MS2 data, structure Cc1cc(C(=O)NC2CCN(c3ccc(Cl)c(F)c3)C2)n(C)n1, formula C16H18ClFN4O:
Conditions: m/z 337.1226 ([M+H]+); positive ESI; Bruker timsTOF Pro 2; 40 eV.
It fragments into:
    (123.0560,100.0) "C6H7N2O+"
    (97.0767,19.5) "C5H9N2+"
    (198.0487,12.8) "C10H10ClFN+"
    (156.0017,6.4) "C7H4ClFN+"
    (140.0827,3.7) "C6H10N3O+"
    (241.0538,3.4) "C11H11ClFN2O+"
    (158.0172,3.4) "C7H6ClFN+"
    (163.0796,3.1) "C10H10FN+"
    (180.1142,2.9)
    (196.0332,2.7) "C10H8ClFN+"
